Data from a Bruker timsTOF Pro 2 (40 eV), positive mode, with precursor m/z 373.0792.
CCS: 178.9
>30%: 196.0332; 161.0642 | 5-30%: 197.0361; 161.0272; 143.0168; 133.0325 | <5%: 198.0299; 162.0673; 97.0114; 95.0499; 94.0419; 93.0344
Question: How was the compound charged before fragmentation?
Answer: [M+H]+
Question: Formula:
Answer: C16H18ClFN2O3S
Question: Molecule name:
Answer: N-[2-(5-chloro-6-fluoro-1H-indol-3-yl)ethyl]-1,1-dioxo-1lambda6-thiane-3-carboxamide
Question: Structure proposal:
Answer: O=C(NCCc1c[nH]c2cc(F)c(Cl)cc12)C1CCCS(=O)(=O)C1
